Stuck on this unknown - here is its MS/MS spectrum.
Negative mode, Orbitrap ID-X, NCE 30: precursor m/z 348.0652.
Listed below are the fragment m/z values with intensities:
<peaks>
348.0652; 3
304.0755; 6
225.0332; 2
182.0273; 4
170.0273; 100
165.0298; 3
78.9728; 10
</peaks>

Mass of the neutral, [M-H]- basis: 348.0652 + 1.0073 = 349.0725 Da
Only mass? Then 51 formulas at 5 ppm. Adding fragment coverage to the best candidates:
C11H19F3NO4PS +0.1 ppm, 94%
C10H16ClN7O3S +0.3 ppm, 95%
C13H17F2N3O2S2 -1.6 ppm, 95%
C15H15N3O5S -2.2 ppm, 100%
C14H21FNO2PS2 -3.0 ppm, 100%
Tie-break: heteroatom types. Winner C15H15N3O5S (-2.2 ppm, RDBE 10); runner-up C14H21FNO2PS2 needs more element kinds.
Fragment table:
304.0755 C14H14N3O3S-, loss of carbon dioxide (CO2)
182.0273 C8H8NO2S-, loss of C7H6N2O3
170.0273 C7H8NO2S-, loss of C8H6N2O3
78.9728 HNO2S-, loss of C15H13N2O3
Solution: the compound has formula C15H15N3O5S and SMILES NS(=O)(=O)c1ccc(CCNC(=O)c2ccnc(C(=O)O)c2)cc1.
